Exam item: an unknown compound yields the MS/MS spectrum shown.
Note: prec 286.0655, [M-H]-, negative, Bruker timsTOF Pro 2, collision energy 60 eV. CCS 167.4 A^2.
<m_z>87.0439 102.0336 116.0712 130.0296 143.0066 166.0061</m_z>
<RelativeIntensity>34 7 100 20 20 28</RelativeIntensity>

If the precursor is [M-H]-, then M = 286.0655 + 1.0073 = 287.0728 Da.
Formula: C13H15ClFNO3, +1.1 ppm, RDBE 6 (one of 40 candidates at 10 ppm).
The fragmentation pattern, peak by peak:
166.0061 C8H5ClNO-, loss of C5H9FO2
143.0066 C7H5ClF-, loss of C6H9NO3
130.0296 C8H4NO-, loss of C5H10ClFO2
116.0712 C5H10NO2-, loss of C8H4ClFO
87.0439 C4H7O2-, loss of C9H7ClFNO
Likely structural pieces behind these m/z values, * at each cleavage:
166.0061 *NC(=O)Cc1c(*)cccc1Cl
143.0066 *Cc1c(F)cccc1Cl
116.0712 *NCC(C)(C)C(=O)O
87.0439 *C(C)(C)C(=O)O
Match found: C13H15ClFNO3 / c1(Cl)cccc(F)c1CC(=O)NCC(C)(C)C(=O)O
